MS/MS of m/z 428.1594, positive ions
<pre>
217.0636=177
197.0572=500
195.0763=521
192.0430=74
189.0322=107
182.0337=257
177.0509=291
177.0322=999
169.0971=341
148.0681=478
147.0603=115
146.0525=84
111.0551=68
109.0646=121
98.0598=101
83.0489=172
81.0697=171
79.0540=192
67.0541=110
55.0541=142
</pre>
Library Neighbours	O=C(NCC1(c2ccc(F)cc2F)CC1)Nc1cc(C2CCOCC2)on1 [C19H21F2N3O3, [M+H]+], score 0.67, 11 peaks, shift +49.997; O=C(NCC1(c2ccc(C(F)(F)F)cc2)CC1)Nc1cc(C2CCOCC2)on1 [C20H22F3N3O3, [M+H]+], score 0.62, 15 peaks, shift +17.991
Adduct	[M+H]+
Candidate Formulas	C11H23F5N7O3P (+0.3 ppm), C20H21F4N3O3 (+0.5 ppm), C11H24F3N5O9 (-1.1 ppm), C24H24F2NO2P (+2.0 ppm); 89 CHNOPSFCl formulas within 5 ppm
Formula	C20H21F4N3O3
Smiles	O=C(NCC1(c2cc(F)cc(C(F)(F)F)c2)CC1)Nc1cc(C2CCOCC2)on1
Name	3-({1-[3-fluoro-5-(trifluoromethyl)phenyl]cyclopropyl}methyl)-1-[5-(oxan-4-yl)-1,2-oxazol-3-yl]urea
Instrument	Orbitrap ID-X
Collision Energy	NCE 60%
